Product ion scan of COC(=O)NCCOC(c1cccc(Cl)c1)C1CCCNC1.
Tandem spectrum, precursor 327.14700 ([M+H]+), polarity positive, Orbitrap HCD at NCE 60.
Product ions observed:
{44.04930 [1.00] <C2H6N+>, 82.06477 [0.03] <C5H8N+>, 83.07253 [0.07] <C5H9N+>, 125.01487 [0.08] <C7H6Cl+>}
